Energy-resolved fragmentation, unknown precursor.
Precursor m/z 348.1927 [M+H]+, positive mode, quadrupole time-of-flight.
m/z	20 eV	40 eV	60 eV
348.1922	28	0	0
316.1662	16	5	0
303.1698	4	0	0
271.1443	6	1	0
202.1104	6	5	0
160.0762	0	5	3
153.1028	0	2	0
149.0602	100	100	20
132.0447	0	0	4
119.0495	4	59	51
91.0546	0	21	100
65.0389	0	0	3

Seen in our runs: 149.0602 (C9H9O2+) tops the low-energy scan, 91.0546 (C7H7+) tops the high-energy scan.
Fragments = 316.1662 C17H22N3O3+; 149.0602 C9H9O2+; 119.0495 C8H7O+; 91.0546 C7H7+
Formula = C18H25N3O4
Smiles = COCc1ccccc1C(=O)N1CCN(C2(C(N)=O)CCOC2)CC1
